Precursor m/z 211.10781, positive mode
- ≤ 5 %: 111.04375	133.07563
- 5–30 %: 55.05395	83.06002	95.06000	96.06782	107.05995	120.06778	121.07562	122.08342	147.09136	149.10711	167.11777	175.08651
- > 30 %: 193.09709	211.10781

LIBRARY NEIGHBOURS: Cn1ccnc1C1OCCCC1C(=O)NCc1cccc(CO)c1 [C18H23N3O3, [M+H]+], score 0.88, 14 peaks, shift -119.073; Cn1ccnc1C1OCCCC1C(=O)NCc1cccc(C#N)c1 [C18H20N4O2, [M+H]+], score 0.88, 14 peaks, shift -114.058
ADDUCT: [M+H]+
CANDIDATE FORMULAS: C10H14N2O3 (+0.4 ppm), C8H16F2N2S (+1.5 ppm), C5H15ClN6O (+4.5 ppm)
FORMULA: C10H14N2O3
FRAGMENTS: 193.09709 C10H13N2O2+; 167.11777 C9H15N2O+; 121.07562 C7H9N2+
NEUTRAL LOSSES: H2O (water) to 193.09709, CO2 (carbon dioxide) to 167.11777
SMILES: Cn1ccnc1C1OCCCC1C(=O)O
INSTRUMENT: Orbitrap ID-X
COLLISION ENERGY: merged NCE 20/30/60
